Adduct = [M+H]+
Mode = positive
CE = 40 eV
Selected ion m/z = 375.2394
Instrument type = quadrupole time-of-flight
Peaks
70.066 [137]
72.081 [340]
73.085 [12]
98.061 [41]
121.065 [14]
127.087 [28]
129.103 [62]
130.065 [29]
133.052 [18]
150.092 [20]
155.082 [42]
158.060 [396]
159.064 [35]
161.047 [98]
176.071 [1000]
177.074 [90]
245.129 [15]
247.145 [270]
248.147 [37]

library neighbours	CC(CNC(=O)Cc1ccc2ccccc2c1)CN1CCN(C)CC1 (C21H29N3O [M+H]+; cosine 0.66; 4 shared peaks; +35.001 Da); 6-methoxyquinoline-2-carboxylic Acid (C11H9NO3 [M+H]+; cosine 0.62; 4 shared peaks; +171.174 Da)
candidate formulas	C20H30N4O3 (+0.9 ppm), C17H31FN4O4 (-2.2 ppm), C19H35ClN2O3 (-4.0 ppm), C16H34N6S2 (+9.3 ppm); 32 CHNOPSFCl formulas within 10 ppm
formula	C20H30N4O3
precursor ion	C20H31N4O3+
fragments	247.145 C14H19N2O2+, 176.071 C10H10NO2+, 158.060 C10H8NO+, 72.081 C4H10N+, 70.066 C4H8N+
smiles	CNC(=O)C1CCCN1C(=O)NCC(c1cccc(OC)c1)N1CCCC1
